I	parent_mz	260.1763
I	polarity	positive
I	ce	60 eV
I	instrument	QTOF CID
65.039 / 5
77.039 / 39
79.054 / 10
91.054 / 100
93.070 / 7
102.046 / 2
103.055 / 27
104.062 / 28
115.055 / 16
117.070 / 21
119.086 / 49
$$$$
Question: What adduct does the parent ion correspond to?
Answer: [M+H]+
Question: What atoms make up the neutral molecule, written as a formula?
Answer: C15H21N3O
Question: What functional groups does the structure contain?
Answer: benzene ring
Question: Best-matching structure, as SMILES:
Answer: CCCCc1nnc(NCc2c(C)cccc2C)o1
